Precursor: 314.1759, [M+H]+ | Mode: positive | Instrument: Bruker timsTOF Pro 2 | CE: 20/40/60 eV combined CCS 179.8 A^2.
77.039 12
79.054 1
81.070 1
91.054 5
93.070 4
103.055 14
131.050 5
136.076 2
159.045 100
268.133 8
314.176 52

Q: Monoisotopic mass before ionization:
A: 313.1678
Q: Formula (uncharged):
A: C19H23NO3
Q: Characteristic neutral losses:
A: C2H6O (ethanol) to 268.133
Q: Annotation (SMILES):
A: CCOC1CC2(CCN(C(=O)c3c(C)oc4ccccc34)C2)C1
